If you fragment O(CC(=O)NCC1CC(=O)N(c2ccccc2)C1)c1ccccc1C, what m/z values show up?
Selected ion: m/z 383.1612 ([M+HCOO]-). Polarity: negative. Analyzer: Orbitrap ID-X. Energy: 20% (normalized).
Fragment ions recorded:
44.998(1000), 279.150(68) "C18H19N2O-", 337.155(745) "C20H21N2O3-"
